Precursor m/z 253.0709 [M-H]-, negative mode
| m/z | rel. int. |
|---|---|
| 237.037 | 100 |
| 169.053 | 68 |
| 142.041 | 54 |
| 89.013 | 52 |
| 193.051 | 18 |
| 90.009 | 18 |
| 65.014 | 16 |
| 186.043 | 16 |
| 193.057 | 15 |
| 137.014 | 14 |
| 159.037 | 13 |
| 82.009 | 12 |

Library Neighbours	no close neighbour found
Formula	C11H9F3N4
Fragments	237.037 C10H4F3N4-, 169.053 C9H5N4-, 89.013 C5HN2-
Smiles	CNc1cc(C(F)(F)F)nc(-c2ccncc2)n1
Instrument	Bruker timsTOF Pro 2
Collision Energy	60 eV
Ccs	176.8
